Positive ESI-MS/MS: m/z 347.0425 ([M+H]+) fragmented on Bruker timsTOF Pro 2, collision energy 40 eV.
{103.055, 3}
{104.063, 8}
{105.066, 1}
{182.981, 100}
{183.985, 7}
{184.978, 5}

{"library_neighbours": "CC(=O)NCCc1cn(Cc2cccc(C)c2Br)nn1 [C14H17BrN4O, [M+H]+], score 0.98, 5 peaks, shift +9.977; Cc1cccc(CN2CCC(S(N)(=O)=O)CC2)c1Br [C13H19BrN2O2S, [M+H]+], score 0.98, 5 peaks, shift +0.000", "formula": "C13H19BrN2O2S", "fragments": "182.981 C8H8Br+; 104.063 C8H8+; 103.055 C8H7+", "smiles": "Cc1cccc(CN2CCCC(S(N)(=O)=O)C2)c1Br"}
